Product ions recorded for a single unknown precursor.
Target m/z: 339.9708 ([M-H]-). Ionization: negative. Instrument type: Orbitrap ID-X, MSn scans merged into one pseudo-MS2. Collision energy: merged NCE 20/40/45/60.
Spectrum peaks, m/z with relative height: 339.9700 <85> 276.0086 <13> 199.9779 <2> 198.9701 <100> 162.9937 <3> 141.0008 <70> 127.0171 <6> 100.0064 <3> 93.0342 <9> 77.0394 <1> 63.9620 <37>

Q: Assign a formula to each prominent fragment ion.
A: 198.9701 C7H3Cl2N3-; 162.9937 C7H2ClN3-; 141.0008 C6H5O2S-; 127.0171 C7HN3-; 63.9620 O2S-
Q: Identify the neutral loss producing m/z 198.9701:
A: C6H5O2S
Q: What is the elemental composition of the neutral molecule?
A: C13H9Cl2N3O2S
Q: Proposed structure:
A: O=S(=O)(Nc1nc2cc(Cl)c(Cl)cc2[nH]1)c1ccccc1
Q: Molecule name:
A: N-(5,6-dichloro-1H-benzimidazol-2-yl)benzenesulfonamide
